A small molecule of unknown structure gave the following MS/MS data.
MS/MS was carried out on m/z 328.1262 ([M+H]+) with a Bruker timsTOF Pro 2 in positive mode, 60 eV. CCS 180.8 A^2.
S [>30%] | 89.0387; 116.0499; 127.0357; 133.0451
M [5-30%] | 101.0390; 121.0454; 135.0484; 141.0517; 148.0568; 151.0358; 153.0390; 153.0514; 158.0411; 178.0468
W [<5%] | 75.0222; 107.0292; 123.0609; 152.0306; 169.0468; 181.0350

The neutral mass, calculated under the [M+H]+ assumption, is 328.1262 - 1.0073 = 327.1189 Da.
Taking C18H15F2N3O from the 52 candidates at 10 ppm (+1.8 ppm error, RDBE 12).
So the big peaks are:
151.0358 C9H5F2+, loss of C9H11N3O
135.0484 C8H6FN+, loss of C10H10FN2O
133.0451 C9H6F+, loss of C9H10FN3O
127.0357 C7H5F2+, loss of C11H11N3O
116.0499 C8H6N+, loss of C10H10F2N2O
101.0390 C8H5+, loss of C10H11F2N3O
89.0387 C7H5+, loss of C11H11F2N3O
Substructure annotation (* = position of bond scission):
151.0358 *CCc1c(F)ccc(F)c1C*
116.0499 *Cc1cccc(C#N)c1
89.0387 *Cc1cccc(*)c1
Here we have N-[(3-cyanophenyl)methyl]-5,8-difluoro-1,2,3,4-tetrahydroisoquinoline-2-carboxamide, C18H15F2N3O, whose SMILES is N#Cc1cccc(CNC(=O)N2CCc3c(F)ccc(F)c3C2)c1.
